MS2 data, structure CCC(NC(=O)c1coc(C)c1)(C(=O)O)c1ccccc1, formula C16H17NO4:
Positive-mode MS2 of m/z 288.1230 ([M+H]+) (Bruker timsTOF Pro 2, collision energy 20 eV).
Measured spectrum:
ions = [(109.0292, 100, "C6H5O2+"), (126.0557, 65, "C6H8NO2+"), (134.0971, 59, "C9H12N+"), (107.0501, 33, "C7H7O+"), (135.0812, 25, "C9H11O+"), (242.1180, 24, "C15H16NO2+"), (91.0551, 8, "C7H7+"), (83.0500, 8, "C5H7O+"), (163.0760, 7, "C10H11O2+"), (117.0709, 4, "C9H9+"), (119.0868, 2, "C9H11+"), (145.0652, 2, "C10H9O+")]
